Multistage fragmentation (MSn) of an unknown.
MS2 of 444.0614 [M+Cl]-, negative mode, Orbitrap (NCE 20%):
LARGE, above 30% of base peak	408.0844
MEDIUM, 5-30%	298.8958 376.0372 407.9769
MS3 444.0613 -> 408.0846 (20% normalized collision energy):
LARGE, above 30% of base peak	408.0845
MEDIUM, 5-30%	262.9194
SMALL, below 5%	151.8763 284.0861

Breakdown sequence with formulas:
C21H19ClN3O2S2- -(ClH)-> C21H18N3O2S2-
What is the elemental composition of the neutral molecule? C21H19N3O2S2. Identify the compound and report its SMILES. c1cc2c(cc1NC(=O)Cc1ccsc1)Sc1ncccc1C(=O)N2C(C)C.
